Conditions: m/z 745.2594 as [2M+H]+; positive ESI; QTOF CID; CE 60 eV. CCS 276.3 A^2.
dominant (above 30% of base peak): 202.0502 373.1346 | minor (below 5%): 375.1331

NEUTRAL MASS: 372.1256
FORMULA: C18H20N4O3S
PRECURSOR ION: C36H41N8O6S2+
SMILES: CCC(CC)c1nnc(NC(=O)c2cccc(N3C(=O)CCC3=O)c2)s1
